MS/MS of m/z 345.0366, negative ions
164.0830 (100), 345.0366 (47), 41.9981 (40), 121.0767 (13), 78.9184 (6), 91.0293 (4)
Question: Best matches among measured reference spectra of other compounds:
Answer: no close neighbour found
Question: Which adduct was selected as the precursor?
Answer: [M-H]-
Question: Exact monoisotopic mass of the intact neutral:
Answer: 346.0429
Question: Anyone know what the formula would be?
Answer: C15H15BrN4O
Question: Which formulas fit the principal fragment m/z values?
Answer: 164.0830 C8H10N3O-; 121.0767 C7H9N2-; 78.9184 Br-; 41.9981 CNO-
Question: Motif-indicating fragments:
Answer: 78.9184 = bromide, 41.9981 = cyanate
Question: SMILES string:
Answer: O=C(NN=Cc1ccc(Br)cc1)c1n[nH]c2c1CCCC2
Question: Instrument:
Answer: Orbitrap ID-X
Question: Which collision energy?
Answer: stepped or merged NCE 20/30/60
